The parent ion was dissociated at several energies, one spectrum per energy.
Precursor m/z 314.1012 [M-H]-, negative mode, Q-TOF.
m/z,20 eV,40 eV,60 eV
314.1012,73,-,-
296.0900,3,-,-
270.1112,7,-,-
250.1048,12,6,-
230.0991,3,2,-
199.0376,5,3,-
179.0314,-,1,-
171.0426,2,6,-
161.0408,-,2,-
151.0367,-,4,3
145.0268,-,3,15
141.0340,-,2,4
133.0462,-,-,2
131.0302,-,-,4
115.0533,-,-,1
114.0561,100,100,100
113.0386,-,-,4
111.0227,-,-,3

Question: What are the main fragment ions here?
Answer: 250.1048 C14H14F2NO-, 145.0268 C7H4F3-, 114.0561 C5H8NO2-
Question: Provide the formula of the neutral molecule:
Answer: C15H16F3NO3
Question: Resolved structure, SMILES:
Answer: O=C(O)C1CCCN1C(=O)CCc1ccc(C(F)(F)F)cc1
